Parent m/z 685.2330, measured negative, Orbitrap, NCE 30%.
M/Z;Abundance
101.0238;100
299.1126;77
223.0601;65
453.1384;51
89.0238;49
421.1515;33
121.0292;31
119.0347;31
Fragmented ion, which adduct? [M-H]-
Empirical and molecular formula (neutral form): C31H42O17
What's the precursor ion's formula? C31H41O17-
Which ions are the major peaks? 453.1384 C21H25O11-, 299.1126 C14H19O7-, 223.0601 C11H11O5-, 121.0292 C7H5O2-, 119.0347 C4H7O4-, 101.0238 C4H5O3-, 89.0238 C3H5O3-
Classification: Saccharolipids
NP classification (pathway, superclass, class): Terpenoids; Monoterpenoids
Can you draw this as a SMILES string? CC=C1C(OC2OC(CO)C(O)C(O)C2O)OC=C(C(=O)OC)C1CC(=O)OCC1OC(OCCc2ccc(O)cc2)C(O)C(O)C1O
Compound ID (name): Nuezhenide
Producer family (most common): Oleaceae
